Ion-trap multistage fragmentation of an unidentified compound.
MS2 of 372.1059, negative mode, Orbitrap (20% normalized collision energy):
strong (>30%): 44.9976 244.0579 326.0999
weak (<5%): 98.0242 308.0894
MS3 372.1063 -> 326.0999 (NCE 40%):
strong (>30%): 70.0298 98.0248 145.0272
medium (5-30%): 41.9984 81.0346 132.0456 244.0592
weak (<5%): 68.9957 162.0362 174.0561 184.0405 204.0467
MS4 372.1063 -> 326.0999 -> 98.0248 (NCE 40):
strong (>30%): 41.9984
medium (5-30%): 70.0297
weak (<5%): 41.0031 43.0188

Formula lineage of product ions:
C17H17F3NO5- -(CH2O2)-> C16H15F3NO3- -(C12H11F3O)-> C4H4NO2-
{"adduct": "[M+HCOO]-", "formula": "C16H16F3NO3", "smiles": "CC(O)(CNC(=O)c1ccccc1C(F)(F)F)Cc1ccco1"}
